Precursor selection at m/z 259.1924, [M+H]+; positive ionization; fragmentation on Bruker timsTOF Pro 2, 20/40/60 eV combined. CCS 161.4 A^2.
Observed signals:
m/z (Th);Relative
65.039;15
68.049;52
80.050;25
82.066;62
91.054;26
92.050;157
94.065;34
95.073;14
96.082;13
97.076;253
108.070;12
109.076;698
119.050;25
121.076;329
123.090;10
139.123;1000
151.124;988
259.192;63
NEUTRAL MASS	258.1844
PRECURSOR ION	C15H23N4+
FRAGMENTS	151.124 C9H15N2+; 139.123 C8H15N2+; 109.076 C6H9N2+
FORMULA	C15H22N4
RDBE	7
GROUPS	pyridine, pyrazole
NAME	N-[(3,5-dimethyl-1-propyl-1H-pyrazol-4-yl)methyl]-3-methylpyridin-2-amine
SMILES	c1cnc(NCc2c(C)nn(CCC)c2C)c(C)c1
